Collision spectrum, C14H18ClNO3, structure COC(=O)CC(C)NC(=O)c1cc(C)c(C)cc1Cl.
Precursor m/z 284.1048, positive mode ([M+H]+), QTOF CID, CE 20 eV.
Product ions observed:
[
167.0267 ... 1000,
184.0530 ... 23,
210.0683 ... 80,
252.0792 ... 100,
284.1052 ... 25
]
Collision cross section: 162.1
